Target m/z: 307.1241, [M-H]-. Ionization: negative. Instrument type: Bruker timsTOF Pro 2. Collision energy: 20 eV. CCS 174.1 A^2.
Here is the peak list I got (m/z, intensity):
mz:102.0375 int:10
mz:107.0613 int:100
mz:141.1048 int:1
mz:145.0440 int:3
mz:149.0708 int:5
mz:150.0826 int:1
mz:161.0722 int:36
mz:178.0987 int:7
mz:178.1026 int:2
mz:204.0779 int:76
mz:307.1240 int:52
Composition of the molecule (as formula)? C14H20N4O2S
Note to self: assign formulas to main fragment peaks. 204.0779 C10H10N3O2-; 178.0987 C9H12N3O-; 161.0722 C9H9N2O-; 107.0613 C6H7N2-; 102.0375 C4H8NS-
Which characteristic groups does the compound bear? amide, urea, thioether, pyridine
Annotated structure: C1CN(C(=O)NCCC(=O)Nc2ccc(C)cn2)CCS1
